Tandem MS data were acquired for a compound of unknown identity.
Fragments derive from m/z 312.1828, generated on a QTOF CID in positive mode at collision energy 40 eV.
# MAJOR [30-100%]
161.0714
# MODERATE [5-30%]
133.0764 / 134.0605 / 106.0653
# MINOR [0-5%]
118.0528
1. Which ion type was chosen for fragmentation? [M+H]+
2. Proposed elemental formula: C17H21N5O
3. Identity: N-cyclopropyl-5-[4-(1H-imidazol-1-yl)piperidine-1-carbonyl]pyridin-2-amine
4. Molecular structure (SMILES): O=C(c1ccc(NC2CC2)nc1)N1CCC(n2ccnc2)CC1
